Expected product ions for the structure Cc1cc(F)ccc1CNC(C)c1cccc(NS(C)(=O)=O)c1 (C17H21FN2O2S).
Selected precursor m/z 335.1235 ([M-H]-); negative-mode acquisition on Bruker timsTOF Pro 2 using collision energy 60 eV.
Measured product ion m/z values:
strong (over 30%) | 76.970 [CHO2S-] / 117.058 [C8H7N-] / 118.053 / 118.066 [C8H8N-] / 119.061 / 133.077 [C8H9N2-] / 196.044 [C9H10NO2S-]
medium (5 to 30%) | 92.051 [C6H6N-] / 109.046 [C7H6F-] / 117.045 / 181.020 / 197.039 [C8H9N2O2S-]
CCS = 183.1
